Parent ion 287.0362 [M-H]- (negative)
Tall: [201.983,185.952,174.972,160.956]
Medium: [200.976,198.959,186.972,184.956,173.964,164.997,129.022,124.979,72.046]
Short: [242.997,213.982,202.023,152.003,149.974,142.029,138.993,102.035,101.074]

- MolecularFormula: C12H14Cl2N2O2
- Peak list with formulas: 201.983 C8H6Cl2NO-; 198.959 C8H3Cl2NO-; 185.952 C7H2Cl2NO-; 174.972 C7H5Cl2O-; 173.964 C7H4Cl2O-; 160.956 C6H3Cl2O-; 124.979 C6H2ClO-; 72.046 C3H6NO-
- SMILES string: CC(CN)C(=O)NC1COc2c1ccc(Cl)c2Cl
- Instrument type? Bruker timsTOF Pro 2
- Energy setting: 40 eV
- CCS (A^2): 163.4
